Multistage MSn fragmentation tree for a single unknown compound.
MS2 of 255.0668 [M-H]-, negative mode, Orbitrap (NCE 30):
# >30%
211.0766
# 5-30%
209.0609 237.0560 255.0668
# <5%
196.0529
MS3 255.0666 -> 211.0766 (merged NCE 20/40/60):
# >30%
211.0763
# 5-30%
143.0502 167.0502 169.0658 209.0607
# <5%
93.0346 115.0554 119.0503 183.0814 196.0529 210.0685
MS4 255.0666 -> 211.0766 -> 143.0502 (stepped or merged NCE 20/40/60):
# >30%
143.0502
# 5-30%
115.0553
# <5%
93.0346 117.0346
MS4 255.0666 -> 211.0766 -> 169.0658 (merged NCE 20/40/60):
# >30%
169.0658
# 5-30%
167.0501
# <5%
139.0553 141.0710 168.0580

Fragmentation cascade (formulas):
C15H11O4- -(CO2)-> C14H11O2- -(C2H2O)-> C12H9O-
Formula	C15H12O4
Np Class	Shikimates and Phenylpropanoids; Coumarins
Smiles	O=C1OC(c2ccc(O)cc2)Cc2cccc(O)c21
Name	Hydrangenol
Reported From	Hydrangea macrophylla, Hydrangea serrata, Hydrangea febrifuga, Hydrangea chinensis
